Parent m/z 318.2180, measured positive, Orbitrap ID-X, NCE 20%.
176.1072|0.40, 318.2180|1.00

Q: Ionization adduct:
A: [M+H]+
Q: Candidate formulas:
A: C18H27N3O2 (+1.2 ppm), C15H28FN3O3 (-2.4 ppm), C16H32NO3P (-4.0 ppm), C17H32ClNO2 (-4.5 ppm); 7 CHNOPSFCl formulas within 5 ppm
Q: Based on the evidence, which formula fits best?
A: C18H27N3O2
Q: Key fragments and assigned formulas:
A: 176.1072 C11H14NO+
Q: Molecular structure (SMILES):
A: CCc1nc(C(C)C)ccc1C(=O)N1CCCN(C(C)=O)CC1
